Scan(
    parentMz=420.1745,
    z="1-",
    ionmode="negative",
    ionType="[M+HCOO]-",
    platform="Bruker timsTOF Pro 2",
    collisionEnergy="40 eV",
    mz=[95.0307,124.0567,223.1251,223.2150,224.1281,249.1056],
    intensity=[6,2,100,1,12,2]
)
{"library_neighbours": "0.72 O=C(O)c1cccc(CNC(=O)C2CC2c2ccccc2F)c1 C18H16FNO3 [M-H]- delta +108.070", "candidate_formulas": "C20H23F2N3O2 (+1.2 ppm), C13H26N7O4P (-5.6 ppm), C10H27ClFN9OS (+8.3 ppm); 69 CHNOPSFCl formulas within 10 ppm", "formula": "C20H23F2N3O2", "precursor_ion": "C21H24F2N3O4-", "rdbe": "10", "smiles": "CCCC(NC(=O)NCc1ccc(F)cc1)C(=O)NCc1ccc(F)cc1"}
